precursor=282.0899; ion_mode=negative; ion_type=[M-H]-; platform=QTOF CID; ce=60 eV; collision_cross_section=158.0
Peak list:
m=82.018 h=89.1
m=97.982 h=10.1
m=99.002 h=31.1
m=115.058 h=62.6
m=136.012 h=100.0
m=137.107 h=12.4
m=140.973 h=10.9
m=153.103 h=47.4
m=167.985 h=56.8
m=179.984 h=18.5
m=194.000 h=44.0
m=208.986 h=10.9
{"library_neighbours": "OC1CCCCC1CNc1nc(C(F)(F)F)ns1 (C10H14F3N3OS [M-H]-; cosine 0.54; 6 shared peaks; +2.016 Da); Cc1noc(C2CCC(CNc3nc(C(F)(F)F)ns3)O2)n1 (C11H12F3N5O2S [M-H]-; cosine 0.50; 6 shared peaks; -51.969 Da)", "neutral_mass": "283.0966", "formula": "C10H16F3N3OS", "fragments": "194.000 C5H3F3N3S-; 179.984 C4HF3N3S-; 167.985 C3HF3N3S-; 97.982 C2N3S-", "smiles": "FC(F)(F)c1nsc(NC(CO)CC(C)(C)C)n1"}
